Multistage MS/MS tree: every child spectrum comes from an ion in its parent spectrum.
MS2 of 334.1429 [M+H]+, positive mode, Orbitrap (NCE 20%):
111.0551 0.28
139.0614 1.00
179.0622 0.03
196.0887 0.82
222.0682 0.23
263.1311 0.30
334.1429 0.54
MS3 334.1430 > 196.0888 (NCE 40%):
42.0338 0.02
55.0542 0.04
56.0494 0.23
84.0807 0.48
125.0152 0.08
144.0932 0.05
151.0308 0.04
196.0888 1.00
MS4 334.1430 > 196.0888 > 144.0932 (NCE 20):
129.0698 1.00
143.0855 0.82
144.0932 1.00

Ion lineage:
C16H21ClN5O+ -(C5H6N4O)-> C11H15ClN+ -(ClH3N)-> C11H12+
1. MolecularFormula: C16H20ClN5O
2. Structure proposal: Cc1c(NC(=O)N2CCC(c3ccc(Cl)cc3)CC2)nnn1C
